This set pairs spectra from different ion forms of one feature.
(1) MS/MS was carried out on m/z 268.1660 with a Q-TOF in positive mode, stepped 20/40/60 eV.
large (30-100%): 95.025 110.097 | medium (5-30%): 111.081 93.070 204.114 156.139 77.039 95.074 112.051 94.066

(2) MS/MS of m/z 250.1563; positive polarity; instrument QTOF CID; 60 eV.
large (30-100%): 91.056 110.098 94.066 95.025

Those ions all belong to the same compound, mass 267.1587 from 268.1660 as [M+H]+; 267.1596 from 250.1563 as [M+H-H2O]+.
Assigned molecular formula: C13H21N3O3. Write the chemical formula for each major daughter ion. from the [M+H]+ precursor, 204.114 C11H14N3O+, 111.081 C7H11O+, 110.097 C7H12N+, 95.025 C4H3N2O+, 93.070 C7H9+. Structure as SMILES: CCOC1CC(O)(CNC(=O)c2cn[nH]c2)C1(C)C.
